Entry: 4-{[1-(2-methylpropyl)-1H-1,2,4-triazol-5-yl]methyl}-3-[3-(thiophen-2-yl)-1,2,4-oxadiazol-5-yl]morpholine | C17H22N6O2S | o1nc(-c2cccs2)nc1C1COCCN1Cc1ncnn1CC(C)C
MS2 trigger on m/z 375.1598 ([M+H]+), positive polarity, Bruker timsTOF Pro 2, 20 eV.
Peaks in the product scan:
[
  98.060 / 14% <C5H8NO+>
  137.017 / 3% <C6H5N2S+>
  222.070 / 3% <C10H12N3OS+>
  223.156 / 100% <C11H19N4O+>
  250.065 / 11% <C11H12N3O2S+>
  375.160 / 39% <C17H23N6O2S+>
]
